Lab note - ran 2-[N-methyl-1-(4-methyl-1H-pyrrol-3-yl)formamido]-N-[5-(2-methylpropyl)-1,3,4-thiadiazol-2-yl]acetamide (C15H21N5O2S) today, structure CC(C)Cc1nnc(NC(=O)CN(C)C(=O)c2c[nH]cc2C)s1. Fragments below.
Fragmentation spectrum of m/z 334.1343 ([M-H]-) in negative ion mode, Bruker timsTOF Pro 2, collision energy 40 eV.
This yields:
m/z|intensity|annotation
68.002|0.06|
112.052|1.00|
127.063|0.21|
193.109|0.04|
227.097|0.20|C9H15N4OS-
Collision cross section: 189.1
